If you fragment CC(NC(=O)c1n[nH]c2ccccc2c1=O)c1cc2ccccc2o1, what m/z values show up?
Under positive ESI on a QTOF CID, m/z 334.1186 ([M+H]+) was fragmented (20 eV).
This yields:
	145.065: 100.0%
	173.035: 12.7%
	190.062: 44.5%
